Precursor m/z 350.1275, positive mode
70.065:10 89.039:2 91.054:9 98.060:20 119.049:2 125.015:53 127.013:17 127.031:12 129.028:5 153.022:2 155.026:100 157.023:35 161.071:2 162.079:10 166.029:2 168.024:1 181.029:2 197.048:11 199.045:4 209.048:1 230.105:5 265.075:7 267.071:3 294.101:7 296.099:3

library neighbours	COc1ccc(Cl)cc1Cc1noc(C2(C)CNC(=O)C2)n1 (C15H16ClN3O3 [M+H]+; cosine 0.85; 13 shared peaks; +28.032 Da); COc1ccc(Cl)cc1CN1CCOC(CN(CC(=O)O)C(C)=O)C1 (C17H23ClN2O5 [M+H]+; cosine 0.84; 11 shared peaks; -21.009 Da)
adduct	[M+H]+
candidate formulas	C11H23F3N3O2PS (+0.4 ppm), C11H24FNO8S (-1.3 ppm), C17H20ClN3O3 (+2.6 ppm), C15H22ClF2N3S (+3.2 ppm); 81 CHNOPSFCl formulas within 10 ppm
formula	C17H20ClN3O3
precursor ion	C17H21ClN3O3+
smiles	CCC(=O)N1CCC(c2nc(Cc3cc(Cl)ccc3OC)no2)C1
instrument	Bruker timsTOF Pro 2
collision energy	40 eV
ccs	173.2
